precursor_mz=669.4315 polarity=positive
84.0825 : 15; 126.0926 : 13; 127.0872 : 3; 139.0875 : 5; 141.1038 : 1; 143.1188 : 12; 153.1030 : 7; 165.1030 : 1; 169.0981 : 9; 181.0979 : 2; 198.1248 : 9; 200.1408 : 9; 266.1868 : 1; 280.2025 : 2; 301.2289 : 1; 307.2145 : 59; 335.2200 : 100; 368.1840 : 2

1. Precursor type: [2M+H]+
2. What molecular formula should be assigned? C16H26N6O2
3. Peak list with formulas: 335.2200 C16H27N6O2+, 126.0926 C7H12NO+, 84.0825 C5H10N+
4. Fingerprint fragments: 84.0825 = tetrahydropyridinium (piperidine type)
5. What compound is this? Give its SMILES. C1C(NC(C)=O)CCCN1C(=O)Cn1nnnc1C1CCCCC1
6. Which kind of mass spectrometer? Bruker timsTOF Pro 2
7. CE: 20/40/60 eV combined
8. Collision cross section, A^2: 260.7
